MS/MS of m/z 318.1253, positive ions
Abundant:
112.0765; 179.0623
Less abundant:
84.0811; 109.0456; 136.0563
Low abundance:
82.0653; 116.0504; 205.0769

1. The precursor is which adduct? [M+H]+
2. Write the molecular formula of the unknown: C16H16FN3O3
3. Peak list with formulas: 179.0623 C9H8FN2O+, 136.0563 C8H7FN+, 112.0765 C6H10NO+, 109.0456 C7H6F+, 84.0811 C5H10N+
4. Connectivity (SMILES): CN1C(=O)CCCC1C(=O)Nc1nc(-c2ccccc2F)co1
5. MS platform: Bruker timsTOF Pro 2
6. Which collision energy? 40 eV
7. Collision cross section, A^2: 176.0
